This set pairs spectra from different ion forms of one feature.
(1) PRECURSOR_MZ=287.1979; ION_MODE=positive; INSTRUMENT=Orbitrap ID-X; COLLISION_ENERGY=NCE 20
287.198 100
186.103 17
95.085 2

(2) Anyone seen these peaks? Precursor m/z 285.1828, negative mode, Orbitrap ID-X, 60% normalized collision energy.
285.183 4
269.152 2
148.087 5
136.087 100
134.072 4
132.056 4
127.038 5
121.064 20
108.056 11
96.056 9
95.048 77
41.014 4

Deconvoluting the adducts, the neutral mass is 286.1906 from 287.1979 as [M+H]+, 286.1901 from 285.1828 as [M-H]-.
Q: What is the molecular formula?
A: C15H22N6
Q: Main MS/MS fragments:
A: from the [M+H]+ precursor, 186.103 C11H12N3+
Q: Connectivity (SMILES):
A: Cc1nc(C2CCCN(c3cc(C(C)C)ncn3)C2)n[nH]1
